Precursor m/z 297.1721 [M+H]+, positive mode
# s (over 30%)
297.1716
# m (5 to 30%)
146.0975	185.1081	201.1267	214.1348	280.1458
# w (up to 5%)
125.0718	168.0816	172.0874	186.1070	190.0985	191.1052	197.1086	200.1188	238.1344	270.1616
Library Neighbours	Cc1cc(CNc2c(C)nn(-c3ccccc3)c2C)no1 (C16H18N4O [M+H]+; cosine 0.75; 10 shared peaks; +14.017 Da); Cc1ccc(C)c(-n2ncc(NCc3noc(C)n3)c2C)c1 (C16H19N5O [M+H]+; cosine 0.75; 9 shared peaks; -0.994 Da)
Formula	C17H20N4O
Fragments	280.1458 C17H18N3O+; 214.1348 C13H16N3+; 197.1086 C13H13N2+; 185.1081 C12H13N2+
Neutral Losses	H3N (ammonia) to 280.1458
Rdbe	10
Smiles	n1oc(C)cc1CNc1cnn(-c2ccccc2C)c1CC
Name	5-ethyl-N-[(5-methyl-1,2-oxazol-3-yl)methyl]-1-(2-methylphenyl)-1H-pyrazol-4-amine
Instrument	Bruker timsTOF Pro 2
Collision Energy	20 eV
